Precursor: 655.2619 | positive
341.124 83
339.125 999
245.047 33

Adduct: [2M+Na]+
Formula: C16H20N4OS
Groups: amide; thiophene
Name: N-(dicyclopropylmethyl)-N-methyl-1-[(thiophen-2-yl)methyl]-1H-1,2,3-triazole-4-carboxamide
Smiles: CN(C(=O)c1cn(Cc2cccs2)nn1)C(C1CC1)C1CC1
Instrument: Bruker timsTOF Pro 2
Collision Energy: stepped 20/40/60 eV
Ccs: 269.7
